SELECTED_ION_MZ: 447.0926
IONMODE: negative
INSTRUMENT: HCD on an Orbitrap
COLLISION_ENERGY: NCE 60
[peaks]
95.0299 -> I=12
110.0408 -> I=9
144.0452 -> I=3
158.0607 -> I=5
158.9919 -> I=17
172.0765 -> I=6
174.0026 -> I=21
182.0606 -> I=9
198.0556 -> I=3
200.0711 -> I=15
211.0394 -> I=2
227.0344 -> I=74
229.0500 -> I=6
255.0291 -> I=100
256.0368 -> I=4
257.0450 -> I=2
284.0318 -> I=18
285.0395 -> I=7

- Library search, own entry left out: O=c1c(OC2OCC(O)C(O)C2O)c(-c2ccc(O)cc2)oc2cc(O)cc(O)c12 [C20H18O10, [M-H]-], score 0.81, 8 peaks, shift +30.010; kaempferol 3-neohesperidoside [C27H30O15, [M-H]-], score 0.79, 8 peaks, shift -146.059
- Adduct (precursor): [M-H]-
- Neutral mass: 448.1006
- Formulas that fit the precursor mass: C21H20O11 (-1.5 ppm), C12H22F2N6O6S2 (-2.6 ppm), C18H20F3N2O6P (-2.7 ppm), C13H27Cl2N6O3PS (+4.2 ppm), C20H18ClF5N2O2 (+4.9 ppm); 177 CHNOPSFCl formulas within 5 ppm
- Neutral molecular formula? C21H20O11
- What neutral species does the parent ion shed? C6H10O5 (an anhydrohexose) to 285.0395
- Natural-product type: Shikimates and Phenylpropanoids / Flavonoids / Flavonols
- Substructure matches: phenol; alcohol; glycoside; benzene ring
- Output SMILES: c1(=O)c(OC2OC(CO)C(O)C(O)C2O)c(-c2ccc(O)cc2)oc2cc(O)cc(O)c12
- Structure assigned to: Astragalin
